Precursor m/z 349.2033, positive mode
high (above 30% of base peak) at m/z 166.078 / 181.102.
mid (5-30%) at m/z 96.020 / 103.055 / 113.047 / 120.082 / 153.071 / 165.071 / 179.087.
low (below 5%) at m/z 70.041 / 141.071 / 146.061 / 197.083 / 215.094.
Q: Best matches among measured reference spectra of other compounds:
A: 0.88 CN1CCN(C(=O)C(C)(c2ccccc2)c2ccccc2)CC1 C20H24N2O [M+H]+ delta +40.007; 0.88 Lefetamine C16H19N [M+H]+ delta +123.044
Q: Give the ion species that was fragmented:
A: [M+H]+
Q: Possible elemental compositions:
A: C15H29ClF4N2 (+1.4 ppm), C21H24N4O (+2.9 ppm), C13H25F5N4O (+3.4 ppm), C12H27F3N4O4 (-6.9 ppm); 32 CHNOPSFCl formulas within 10 ppm
Q: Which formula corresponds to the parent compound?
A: C21H24N4O
Q: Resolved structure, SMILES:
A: CC(C)(C)n1cnc(C(=O)NCC(c2ccccc2)c2ccccc2)n1
Q: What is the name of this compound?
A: 1-tert-butyl-N-(2,2-diphenylethyl)-1H-1,2,4-triazole-3-carboxamide
Q: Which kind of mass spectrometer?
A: Bruker timsTOF Pro 2
Q: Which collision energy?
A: 40 eV
Q: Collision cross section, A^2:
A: 191.2
